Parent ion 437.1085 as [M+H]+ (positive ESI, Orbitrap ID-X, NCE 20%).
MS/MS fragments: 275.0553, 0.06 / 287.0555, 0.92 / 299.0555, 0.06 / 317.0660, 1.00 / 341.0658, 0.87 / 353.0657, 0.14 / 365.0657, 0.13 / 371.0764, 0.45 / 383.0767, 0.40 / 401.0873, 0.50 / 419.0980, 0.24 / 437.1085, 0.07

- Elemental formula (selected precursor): C20H21O11+
- Assign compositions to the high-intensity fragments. 401.0873 C20H17O9+; 371.0764 C19H15O8+; 341.0658 C18H13O7+; 317.0660 C16H13O7+; 287.0555 C15H11O6+
- Chemical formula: C20H20O11
- Which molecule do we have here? Irisxanthone
- Please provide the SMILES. c1(O)cc2oc3c(OC)c(O)ccc3c(=O)c2c(O)c1C1OC(CO)C(O)C(O)C1O
